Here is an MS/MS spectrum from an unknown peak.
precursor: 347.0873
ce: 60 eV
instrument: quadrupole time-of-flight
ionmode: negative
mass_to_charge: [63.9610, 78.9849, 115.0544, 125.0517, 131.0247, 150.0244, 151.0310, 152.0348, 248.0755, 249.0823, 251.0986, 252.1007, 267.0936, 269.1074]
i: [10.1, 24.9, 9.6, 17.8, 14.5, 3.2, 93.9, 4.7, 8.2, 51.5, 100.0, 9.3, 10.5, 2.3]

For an [M-H]- ion, the uncharged species has mass 347.0873 + 1.0073 = 348.0946 Da.
Accurate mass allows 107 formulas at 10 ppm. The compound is C17H17FN2O3S (+0.5 ppm, 10 rings plus double bonds).
Proposed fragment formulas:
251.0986 C16H12FN2-, loss of CH4O3S
249.0823 C16H10FN2-, loss of CH6O3S
151.0310 C7H4FN2O-, loss of C10H12O2S
125.0517 C6H6FN2-, loss of C11H10O3S
78.9849 CH3O2S-, loss of C16H13FN2O
Substructures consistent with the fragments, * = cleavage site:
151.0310 *Nc1cc(F)ccc1NC(*)=O
125.0517 *Nc1ccc(F)cc1N*
78.9849 *S(C)(=O)=O
The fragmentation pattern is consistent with CS(=O)(=O)Nc1cc(F)ccc1NC(=O)c1cccc2c1CCC2, formula C17H17FN2O3S.
